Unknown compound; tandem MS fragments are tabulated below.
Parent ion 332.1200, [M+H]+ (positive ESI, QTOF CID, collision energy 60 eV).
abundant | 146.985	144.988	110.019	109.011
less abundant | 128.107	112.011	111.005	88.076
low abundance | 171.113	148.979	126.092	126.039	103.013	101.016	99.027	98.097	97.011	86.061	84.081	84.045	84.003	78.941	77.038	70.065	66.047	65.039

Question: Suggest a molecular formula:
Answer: C14H22ClN3O2S
Question: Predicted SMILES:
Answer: CC(CNC(=O)NCCc1ccc(Cl)s1)N1CCOCC1
